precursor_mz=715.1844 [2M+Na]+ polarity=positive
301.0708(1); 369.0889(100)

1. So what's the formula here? C17H18N2O4S
2. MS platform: Bruker timsTOF Pro 2
3. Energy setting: 20/40/60 eV combined
4. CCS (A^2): 257.4
